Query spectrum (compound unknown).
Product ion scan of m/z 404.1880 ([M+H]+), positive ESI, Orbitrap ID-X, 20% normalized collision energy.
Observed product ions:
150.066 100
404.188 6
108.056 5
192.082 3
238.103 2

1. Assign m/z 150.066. C7H8N3O+
2. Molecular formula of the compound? C23H22FN5O
3. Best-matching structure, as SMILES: O=C(CCNc1ncccn1)NCC(c1ccc(F)cc1)c1c[nH]c2ccccc12
